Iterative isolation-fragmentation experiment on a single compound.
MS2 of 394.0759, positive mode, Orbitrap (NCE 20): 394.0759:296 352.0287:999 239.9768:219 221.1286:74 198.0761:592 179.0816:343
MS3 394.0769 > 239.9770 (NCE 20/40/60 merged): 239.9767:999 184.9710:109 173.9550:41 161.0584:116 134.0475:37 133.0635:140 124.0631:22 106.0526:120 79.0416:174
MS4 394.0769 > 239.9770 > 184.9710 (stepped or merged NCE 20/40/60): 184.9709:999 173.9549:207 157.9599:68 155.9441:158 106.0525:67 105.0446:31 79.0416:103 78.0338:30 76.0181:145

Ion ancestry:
C17H21BrN3O3+ -(C9H14O2)-> C8H7BrN3O+ -(C2HNO)-> C6H6BrN2+
What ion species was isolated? [M+H]+. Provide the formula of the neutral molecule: C17H20BrN3O3. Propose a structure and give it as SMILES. CC(C)N(C(=O)c1coc(C2CCOCC2)n1)c1ccc(Br)cn1.
